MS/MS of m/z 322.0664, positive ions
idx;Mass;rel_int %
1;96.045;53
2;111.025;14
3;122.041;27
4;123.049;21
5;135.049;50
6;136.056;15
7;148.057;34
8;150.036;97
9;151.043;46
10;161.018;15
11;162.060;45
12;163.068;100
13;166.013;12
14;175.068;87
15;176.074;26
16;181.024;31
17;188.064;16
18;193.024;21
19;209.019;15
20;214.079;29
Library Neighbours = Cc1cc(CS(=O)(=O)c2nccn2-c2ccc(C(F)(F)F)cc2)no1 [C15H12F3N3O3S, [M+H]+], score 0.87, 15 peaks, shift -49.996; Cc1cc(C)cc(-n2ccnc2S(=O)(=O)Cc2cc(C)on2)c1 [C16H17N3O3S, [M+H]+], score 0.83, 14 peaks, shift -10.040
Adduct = [M+H]+
Formula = C14H12FN3O3S
Fragments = 193.024 C9H6FN2S+; 181.024 C8H6FN2S+; 163.068 C9H8FN2+
Groups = sulfone; benzene ring; imidazole; aryl fluoride
Smiles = Cc1cc(CS(=O)(=O)c2nccn2-c2cccc(F)c2)no1
Instrument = Bruker timsTOF Pro 2
Collision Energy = 40 eV
Ccs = 165.2
